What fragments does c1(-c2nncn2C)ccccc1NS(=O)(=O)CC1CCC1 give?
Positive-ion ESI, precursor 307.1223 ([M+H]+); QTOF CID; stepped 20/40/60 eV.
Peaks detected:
92.050 3 C6H6N+
118.056 6
119.061 5
131.061 3
133.064 8
134.071 6
146.072 5 C8H8N3+
148.087 7
156.056 3 C9H6N3+
157.064 6
158.072 25 C9H8N3+
160.075 3
173.083 100 C9H9N4+
174.090 59
175.098 77 C9H11N4+
307.123 64 C14H19N4O2S+
CCS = 169.7
